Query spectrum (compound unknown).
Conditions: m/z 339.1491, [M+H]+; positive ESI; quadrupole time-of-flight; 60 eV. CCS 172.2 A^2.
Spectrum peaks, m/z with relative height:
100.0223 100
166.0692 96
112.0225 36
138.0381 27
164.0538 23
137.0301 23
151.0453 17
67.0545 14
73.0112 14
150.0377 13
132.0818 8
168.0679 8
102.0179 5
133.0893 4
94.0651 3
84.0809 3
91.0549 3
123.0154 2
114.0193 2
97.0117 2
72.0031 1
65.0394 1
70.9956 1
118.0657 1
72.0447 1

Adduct [M+H]+ -> M = 339.1491 - 1.0073 = 338.1418 Da
Elemental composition C15H22N4O3S (+1.7 ppm, RDBE 7), picked from 53 formulas within 10 ppm.
Product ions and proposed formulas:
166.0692 C9H12NS+, loss of C6H11N3O3
164.0538 C9H10NS+, loss of C6H13N3O3
151.0453 C8H9NS+, loss of C7H14N3O3
150.0377 C8H8NS+, loss of C7H15N3O3
138.0381 C7H8NS+, loss of C8H15N3O3
137.0301 C7H7NS+, loss of C8H16N3O3
112.0225 C5H6NS+, loss of C10H17N3O3
100.0223 C4H6NS+, loss of C11H17N3O3
67.0545 C5H7+, loss of C10H16N4O3S
Bond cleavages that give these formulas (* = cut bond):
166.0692 *C1(c2nc(C)cs2)CCCC1
164.0538 *C1(c2nc(C)cs2)CCCC1
151.0453 *c1csc(C2(*)CCCC2)n1
150.0377 *c1csc(C2(*)CCCC2)n1
The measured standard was 2-acetamido-N-({[1-(4-methyl-1,3-thiazol-2-yl)cyclopentyl]carbamoyl}methyl)acetamide (C15H22N4O3S), SMILES CC(=O)NCC(=O)NCC(=O)NC1(c2nc(C)cs2)CCCC1.
